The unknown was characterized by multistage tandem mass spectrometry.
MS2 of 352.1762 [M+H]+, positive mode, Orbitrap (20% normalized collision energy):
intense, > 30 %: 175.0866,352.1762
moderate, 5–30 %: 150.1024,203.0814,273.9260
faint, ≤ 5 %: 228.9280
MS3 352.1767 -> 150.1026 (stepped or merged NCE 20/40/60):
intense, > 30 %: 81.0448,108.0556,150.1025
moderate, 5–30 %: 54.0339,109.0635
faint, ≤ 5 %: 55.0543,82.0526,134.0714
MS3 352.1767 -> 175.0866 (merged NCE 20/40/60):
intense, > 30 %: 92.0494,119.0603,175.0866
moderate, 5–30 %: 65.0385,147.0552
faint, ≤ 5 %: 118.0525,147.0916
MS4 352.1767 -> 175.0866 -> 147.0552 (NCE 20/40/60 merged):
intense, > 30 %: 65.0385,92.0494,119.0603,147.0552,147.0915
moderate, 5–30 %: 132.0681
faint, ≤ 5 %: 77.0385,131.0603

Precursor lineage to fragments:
C19H22N5O2+ -(C11H10N2O2)-> C8H12N3+
C19H22N5O2+ -(C9H11N3O)-> C10H11N2O+ -(C2H4)-> C8H7N2O+
- What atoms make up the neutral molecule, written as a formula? C19H21N5O2
- Can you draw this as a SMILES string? CCn1c(=O)n(CC(=O)Nc2cnc(CC3CC3)nc2)c2ccccc21
